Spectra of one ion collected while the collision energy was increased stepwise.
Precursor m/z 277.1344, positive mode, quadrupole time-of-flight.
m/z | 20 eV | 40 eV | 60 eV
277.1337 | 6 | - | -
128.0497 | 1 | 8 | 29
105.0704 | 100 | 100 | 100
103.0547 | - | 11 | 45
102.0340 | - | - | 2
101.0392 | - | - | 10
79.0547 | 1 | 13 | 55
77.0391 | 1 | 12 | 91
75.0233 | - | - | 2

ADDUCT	[M+H]+
FRAGMENTS	128.0497 C9H6N+; 79.0547 C6H7+; 77.0391 C6H5+
FORMULA	C15H17FN2O2
SMILES	Cc1ccoc1C(C)NC(C(N)=O)c1ccc(F)cc1
